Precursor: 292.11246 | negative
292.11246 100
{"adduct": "[M-H]-", "neutral_mass": "293.1198", "candidate_formulas": "C14H19N3O2S (-0.2 ppm), C8H18F3N3O5 (-0.4 ppm), C12H21FNO4P (+1.8 ppm), C9H20ClN7S (+2.7 ppm); 12 CHNOPSFCl formulas within 5 ppm", "formula": "C14H19N3O2S", "instrument": "Orbitrap ID-X", "collision_energy": "NCE 20"}
